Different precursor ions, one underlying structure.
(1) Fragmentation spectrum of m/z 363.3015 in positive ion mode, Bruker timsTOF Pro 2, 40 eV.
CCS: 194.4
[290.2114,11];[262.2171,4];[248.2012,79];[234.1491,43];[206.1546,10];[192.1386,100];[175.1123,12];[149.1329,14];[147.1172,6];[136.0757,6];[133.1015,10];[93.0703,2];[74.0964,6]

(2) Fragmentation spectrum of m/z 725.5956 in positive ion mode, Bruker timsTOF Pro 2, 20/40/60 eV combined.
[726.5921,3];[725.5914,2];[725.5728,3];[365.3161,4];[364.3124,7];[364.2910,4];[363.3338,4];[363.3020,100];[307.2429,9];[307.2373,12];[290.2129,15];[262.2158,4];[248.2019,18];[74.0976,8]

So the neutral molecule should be 362.2942 from 363.3015 as [M+H]+, 362.2942 from 725.5956 as [2M+H]+.
Molecular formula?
C22H38N2O2
What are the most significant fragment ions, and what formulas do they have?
from the [2M+H]+ precursor, 363.3020 C22H39N2O2+, 307.2373 C18H31N2O2+, 290.2129 C18H28NO2+, 248.2019 C16H26NO+, 74.0976 C4H12N+
Structure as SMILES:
CC(C)(C)NC(=O)CC12CC3CC(C1)CC(CC(=O)NC(C)(C)C)(C3)C2
Identify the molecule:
N-tert-butyl-2-{3-[(tert-butylcarbamoyl)methyl]adamantan-1-yl}acetamide
